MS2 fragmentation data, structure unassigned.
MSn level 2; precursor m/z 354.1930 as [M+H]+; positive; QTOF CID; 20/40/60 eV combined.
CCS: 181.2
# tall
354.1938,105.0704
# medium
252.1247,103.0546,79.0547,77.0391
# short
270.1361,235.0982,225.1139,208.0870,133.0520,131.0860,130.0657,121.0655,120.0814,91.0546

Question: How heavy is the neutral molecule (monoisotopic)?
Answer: 353.1852
Question: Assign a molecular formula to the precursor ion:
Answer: C19H24N5O2+
Question: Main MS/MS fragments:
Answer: 252.1247 C14H14N5+; 105.0704 C8H9+; 103.0546 C8H7+; 79.0547 C6H7+; 77.0391 C6H5+
Question: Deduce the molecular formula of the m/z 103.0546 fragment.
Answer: C8H7+
Question: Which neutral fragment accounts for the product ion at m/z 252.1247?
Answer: C5H10O2
Question: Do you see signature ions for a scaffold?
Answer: 77.0391 = phenyl
Question: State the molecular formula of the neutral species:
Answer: C19H23N5O2
Question: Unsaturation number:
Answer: 11
Question: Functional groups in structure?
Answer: aniline nitrogen, benzene ring, pyrazole, pyrimidine
Question: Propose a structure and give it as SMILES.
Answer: C1(OCc2cccc(CNc3ncnc4nn(C)cc34)c2)CCOCC1
